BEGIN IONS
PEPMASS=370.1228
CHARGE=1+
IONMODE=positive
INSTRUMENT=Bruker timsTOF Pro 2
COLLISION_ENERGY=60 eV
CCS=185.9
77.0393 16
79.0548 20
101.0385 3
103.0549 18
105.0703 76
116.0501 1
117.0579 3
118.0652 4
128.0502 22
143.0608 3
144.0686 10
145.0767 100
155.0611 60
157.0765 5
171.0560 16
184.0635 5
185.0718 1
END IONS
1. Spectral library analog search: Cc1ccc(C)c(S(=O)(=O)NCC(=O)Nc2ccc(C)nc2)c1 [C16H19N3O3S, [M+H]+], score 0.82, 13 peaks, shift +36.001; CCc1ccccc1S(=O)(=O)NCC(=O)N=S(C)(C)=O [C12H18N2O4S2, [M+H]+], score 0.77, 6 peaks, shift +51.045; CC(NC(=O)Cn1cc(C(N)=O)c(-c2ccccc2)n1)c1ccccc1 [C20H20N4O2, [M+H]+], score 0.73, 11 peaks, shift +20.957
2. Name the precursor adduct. [M+H]+
3. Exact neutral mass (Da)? 369.1147
4. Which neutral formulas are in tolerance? C19H19N3O3S (+2.2 ppm), C24H16FNO2 (-2.7 ppm), C17H21FNO5P (+3.8 ppm), C18H22Cl2FN3 (-5.3 ppm), C14H17F2N7OS (-7.6 ppm); 104 CHNOPSFCl formulas within 10 ppm
5. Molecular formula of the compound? C19H19N3O3S
6. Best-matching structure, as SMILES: O=S(=O)(NCC(=O)Nc1cccc2cccnc12)c1cc(C)ccc1C
